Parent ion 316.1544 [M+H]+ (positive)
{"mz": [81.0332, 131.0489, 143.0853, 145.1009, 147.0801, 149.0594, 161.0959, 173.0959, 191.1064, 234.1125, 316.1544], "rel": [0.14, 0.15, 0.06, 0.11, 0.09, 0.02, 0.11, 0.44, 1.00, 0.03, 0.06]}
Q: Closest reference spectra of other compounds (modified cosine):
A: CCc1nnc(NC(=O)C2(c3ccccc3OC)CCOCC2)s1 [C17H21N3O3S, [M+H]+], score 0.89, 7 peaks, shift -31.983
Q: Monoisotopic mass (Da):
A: 315.1471
Q: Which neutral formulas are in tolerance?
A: C9H23FN5O4P (-0.1 ppm), C18H21NO4 (+0.2 ppm), C10H23ClFN5O3 (-0.7 ppm), C16H23F2NOS (+0.9 ppm), C10H25N3O6S (+2.3 ppm); 17 CHNOPSFCl formulas within 5 ppm
Q: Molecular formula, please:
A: C18H21NO4
Q: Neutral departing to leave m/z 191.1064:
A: C6H7NO2
Q: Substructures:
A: amide, methoxy, benzene ring, furan
Q: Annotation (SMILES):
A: c1(C2(C(=O)NCc3ccco3)CCOCC2)ccccc1OC
Q: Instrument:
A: Orbitrap ID-X
Q: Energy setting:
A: NCE 20
